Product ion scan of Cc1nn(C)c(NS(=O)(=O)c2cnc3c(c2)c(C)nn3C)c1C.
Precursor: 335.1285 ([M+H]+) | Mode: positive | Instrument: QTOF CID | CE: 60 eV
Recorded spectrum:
124.0880	100
83.0616	15
97.0772	8
107.0615	7
147.0796	3
80.0509	2
95.0617	2
